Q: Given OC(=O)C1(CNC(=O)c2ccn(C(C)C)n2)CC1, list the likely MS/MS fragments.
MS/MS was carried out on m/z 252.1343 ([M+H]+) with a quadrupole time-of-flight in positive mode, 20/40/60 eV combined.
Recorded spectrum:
abundant (over 30%): 95.025 [C4H3N2O+] 136.088 [C7H10N3+] 137.072 [C7H9N2O+] 234.124 [C12H16N3O2+] | less abundant (5 to 30%): 94.041 [C4H4N3+] 99.045 [C5H7O2+] 192.077 [C9H10N3O2+]
CCS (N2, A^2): 159.1
